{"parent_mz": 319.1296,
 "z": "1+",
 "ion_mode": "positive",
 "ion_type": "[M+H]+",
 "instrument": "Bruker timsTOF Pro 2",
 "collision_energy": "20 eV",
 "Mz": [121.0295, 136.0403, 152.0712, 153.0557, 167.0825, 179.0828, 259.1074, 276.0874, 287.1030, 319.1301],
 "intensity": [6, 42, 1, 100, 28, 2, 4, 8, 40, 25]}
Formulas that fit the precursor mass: C8H20ClFN6O4 (+1.5 ppm), C16H18N2O5 (+2.4 ppm), C9H16ClFN10 (-2.7 ppm), C12H24ClFO6 (-7.0 ppm), C7H17F3N8OS (+7.9 ppm); 55 CHNOPSFCl formulas within 10 ppm
Empirical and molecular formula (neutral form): C16H18N2O5
Name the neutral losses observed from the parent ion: CH4O (methanol) to 287.1030
Identify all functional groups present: ester, amide, methoxy, pyridine, furan
Inferred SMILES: COC(=O)c1cc(CN(C)C(=O)c2ccc(O)nc2C)oc1C
